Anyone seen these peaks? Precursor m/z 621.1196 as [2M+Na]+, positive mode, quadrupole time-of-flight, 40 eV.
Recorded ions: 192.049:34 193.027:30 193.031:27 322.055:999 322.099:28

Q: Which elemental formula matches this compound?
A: C13H17NO3S2
Q: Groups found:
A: carboxylic acid, amide, thioether, thiophene
Q: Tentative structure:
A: CCc1cc(C(=O)NC2(C(=O)O)CCSC2)sc1C
